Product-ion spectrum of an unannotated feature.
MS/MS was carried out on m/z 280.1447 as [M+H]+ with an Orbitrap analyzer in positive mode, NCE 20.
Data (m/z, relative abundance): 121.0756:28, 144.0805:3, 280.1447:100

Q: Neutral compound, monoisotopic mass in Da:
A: 279.1372
Q: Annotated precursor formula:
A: C17H18N3O+
Q: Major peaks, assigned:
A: 121.0756 C7H9N2+
Q: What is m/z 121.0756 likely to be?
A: C7H9N2+
Q: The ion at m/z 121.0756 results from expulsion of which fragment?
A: C10H9NO
Q: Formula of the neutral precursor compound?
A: C17H17N3O
Q: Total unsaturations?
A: 11
Q: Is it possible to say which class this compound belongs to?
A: N-alkylindoles
Q: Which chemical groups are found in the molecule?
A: ketone; benzene ring; indole; imidazole
Q: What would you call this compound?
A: Ramosetron
Q: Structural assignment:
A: Cn1cc(C(=O)C2CCc3nc[nH]c3C2)c2ccccc21
